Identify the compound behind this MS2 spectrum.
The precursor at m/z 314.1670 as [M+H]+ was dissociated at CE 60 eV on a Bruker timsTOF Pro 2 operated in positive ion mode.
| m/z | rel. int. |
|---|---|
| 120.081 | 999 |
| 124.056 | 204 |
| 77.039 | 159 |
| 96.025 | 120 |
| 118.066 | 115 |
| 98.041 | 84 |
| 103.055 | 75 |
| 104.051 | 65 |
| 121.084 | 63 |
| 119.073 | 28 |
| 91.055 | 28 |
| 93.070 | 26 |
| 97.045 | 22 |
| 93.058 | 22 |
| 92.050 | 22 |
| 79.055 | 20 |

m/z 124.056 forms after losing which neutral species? C11H14N2O
Predicted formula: C18H20FN3O
How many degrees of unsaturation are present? 10
Notes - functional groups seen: lactam; secondary amine; benzene ring; pyridine; aryl fluoride
Best-matching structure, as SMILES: CC(NC1CC(C)N(c2ccccc2)C1=O)c1cncc(F)c1
